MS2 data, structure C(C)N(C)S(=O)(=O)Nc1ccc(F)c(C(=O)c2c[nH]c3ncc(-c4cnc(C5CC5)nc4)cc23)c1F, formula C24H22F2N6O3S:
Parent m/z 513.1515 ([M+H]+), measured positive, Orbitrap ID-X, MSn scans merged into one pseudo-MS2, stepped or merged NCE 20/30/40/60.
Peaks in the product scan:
peak_mz: [57.0133,60.0804,83.0288,101.0194,128.0303,156.0254,212.1058,236.1058,263.0927,370.1096,390.1163,454.0784]
rel: [14,42,37,12,60,12,18,100,29,15,43,17]
label: [null,"C3H10N+",null,null,"C6H4F2N+","C7H4F2NO+",null,null,"C15H11N4O+","C21H13FN5O+","C21H14F2N5O+","C21H14F2N5O3S+"]
